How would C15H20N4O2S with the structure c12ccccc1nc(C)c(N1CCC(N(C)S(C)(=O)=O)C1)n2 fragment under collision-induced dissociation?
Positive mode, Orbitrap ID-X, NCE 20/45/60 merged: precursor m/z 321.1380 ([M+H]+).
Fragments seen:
321.1381 999
143.0603 369
212.1183 257
172.0869 153
184.0870 136
70.0650 89
145.0759 66
173.0947 56
84.0806 53
195.0916 33
157.0760 22
68.0493 21
